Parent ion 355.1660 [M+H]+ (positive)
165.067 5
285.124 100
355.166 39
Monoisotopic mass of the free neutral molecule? 354.1580. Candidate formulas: C20H22N2O4 (+2.2 ppm), C23H21F3 (-2.3 ppm), C17H32ClFS2 (-8.7 ppm); 63 CHNOPSFCl formulas within 10 ppm. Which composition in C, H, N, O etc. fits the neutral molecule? C20H22N2O4. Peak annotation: 285.124 C16H17N2O3+; 165.067 C8H9N2O2+. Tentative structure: O=C(c1ccnc(OC2CCOC2)c1)N1CCOCC1c1ccccc1. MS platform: Bruker timsTOF Pro 2. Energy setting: 20 eV.
